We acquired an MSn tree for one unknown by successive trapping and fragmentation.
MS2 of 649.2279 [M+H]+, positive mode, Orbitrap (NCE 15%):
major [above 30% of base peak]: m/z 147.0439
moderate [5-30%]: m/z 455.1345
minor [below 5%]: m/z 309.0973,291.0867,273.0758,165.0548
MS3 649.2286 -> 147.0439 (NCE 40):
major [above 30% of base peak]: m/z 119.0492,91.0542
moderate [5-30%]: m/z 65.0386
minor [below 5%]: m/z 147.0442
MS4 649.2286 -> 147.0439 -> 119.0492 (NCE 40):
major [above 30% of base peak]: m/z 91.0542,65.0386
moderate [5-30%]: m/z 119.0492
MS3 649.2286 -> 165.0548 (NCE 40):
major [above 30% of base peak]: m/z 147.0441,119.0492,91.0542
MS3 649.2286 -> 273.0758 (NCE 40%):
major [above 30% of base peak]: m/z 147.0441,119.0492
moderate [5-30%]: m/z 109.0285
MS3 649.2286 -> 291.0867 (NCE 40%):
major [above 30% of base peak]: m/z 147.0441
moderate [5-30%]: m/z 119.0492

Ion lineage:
C35H37O12+ -(C26H30O10)-> C9H7O2+ -(CO)-> C8H7O+
C35H37O12+ -(C26H28O9)-> C9H9O3+
C35H37O12+ -(C20H24O7)-> C15H13O5+
C35H37O12+ -(C20H22O6)-> C15H15O6+
Question: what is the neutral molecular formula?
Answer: C35H36O12
Question: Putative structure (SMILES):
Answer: CC1CC(OC2OC(COC(=O)C=Cc3ccc(O)cc3)C(OC(=O)C=Cc3ccc(O)cc3)C(O)C2O)Cc2cc(O)cc(O)c21
Question: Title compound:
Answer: feroxin B
